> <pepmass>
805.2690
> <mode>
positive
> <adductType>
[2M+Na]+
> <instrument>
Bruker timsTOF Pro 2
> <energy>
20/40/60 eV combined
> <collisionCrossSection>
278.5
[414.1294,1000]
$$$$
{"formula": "C21H20F3NO3", "precursor_ion": "C42H40F6N2NaO6+", "rdbe": "11"}
